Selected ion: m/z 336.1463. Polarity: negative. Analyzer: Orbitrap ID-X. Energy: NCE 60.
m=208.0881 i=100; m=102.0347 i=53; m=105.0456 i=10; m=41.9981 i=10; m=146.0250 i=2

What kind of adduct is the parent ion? [M-H]-. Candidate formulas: C18H27NOS2 (+0.5 ppm), C18H19N5O2 (-0.9 ppm), C9H21FN9O2P (-1.2 ppm); 18 CHNOPSFCl formulas within 5 ppm. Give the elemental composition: C18H19N5O2. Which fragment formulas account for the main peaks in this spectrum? 208.0881 C13H10N3-, 102.0347 C7H4N-, 41.9981 CNO-. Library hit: N-[4-(1H-indazol-1-yl)phenyl]-3-[(methylcarbamoyl)amino]propanamide. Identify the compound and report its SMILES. C(=O)(NC)NCCC(=O)Nc1ccc(-n2ncc3ccccc32)cc1.
